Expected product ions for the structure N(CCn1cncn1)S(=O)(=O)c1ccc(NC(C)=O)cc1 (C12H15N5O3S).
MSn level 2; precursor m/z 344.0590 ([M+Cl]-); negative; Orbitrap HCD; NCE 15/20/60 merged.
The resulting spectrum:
**Big peaks, 30-100%** 68.0247 [C2H2N3-]	308.0811 [C12H14N5O3S-]
**Mid-size peaks, 5-30%** 133.0528	149.0470
